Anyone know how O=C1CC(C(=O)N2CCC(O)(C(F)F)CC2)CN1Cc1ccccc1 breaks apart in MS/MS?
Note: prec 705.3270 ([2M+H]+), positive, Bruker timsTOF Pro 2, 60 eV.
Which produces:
353.1669	44	C18H23F2N2O3+
234.0940	30	C10H14F2NO3+
215.0831	11	C9H12FN2O3+
155.1213	2
120.0812	22	C8H10N+
91.0553	100	C4H8FO+
Collision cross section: 256.8
